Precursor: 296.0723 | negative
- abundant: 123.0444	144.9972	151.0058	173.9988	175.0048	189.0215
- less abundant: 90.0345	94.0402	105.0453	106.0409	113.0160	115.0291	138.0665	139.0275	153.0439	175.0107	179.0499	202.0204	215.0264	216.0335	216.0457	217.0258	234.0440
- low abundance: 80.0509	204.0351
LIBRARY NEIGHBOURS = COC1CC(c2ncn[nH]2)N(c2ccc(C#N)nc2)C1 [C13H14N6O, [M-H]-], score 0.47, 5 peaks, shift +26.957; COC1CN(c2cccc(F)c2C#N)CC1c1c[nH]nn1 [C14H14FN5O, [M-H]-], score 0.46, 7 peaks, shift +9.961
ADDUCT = [M-H]-
CANDIDATE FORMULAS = C12H13ClFN5O (+1.0 ppm), C9H19N3O4S2 (-7.1 ppm), C7H15F4N3O3S (+8.6 ppm); 44 CHNOPSFCl formulas within 10 ppm
FORMULA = C12H13ClFN5O
FRAGMENTS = 175.0048 C9H4ClN2-; 144.9972 C5H3ClFN2-; 106.0409 C5H4N3-
RDBE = 8
SMILES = COC1CN(c2ncc(Cl)cc2F)CC1c1c[nH]nn1
INSTRUMENT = Bruker timsTOF Pro 2
COLLISION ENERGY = 40 eV
CCS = 170.1
